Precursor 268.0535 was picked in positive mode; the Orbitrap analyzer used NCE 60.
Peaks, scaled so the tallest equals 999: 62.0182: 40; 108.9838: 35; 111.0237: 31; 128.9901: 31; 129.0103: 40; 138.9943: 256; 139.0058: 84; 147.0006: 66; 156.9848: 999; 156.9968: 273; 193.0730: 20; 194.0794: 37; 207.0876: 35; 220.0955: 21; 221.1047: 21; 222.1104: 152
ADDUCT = [M+H-H2O]+
FORMULA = C13H13ClFNO3
SMILES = O=C(O)C1CCCN(C(=O)c2c(F)cccc2Cl)C1
NAME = 1-(2-chloro-6-fluorobenzoyl)piperidine-3-carboxylic acid
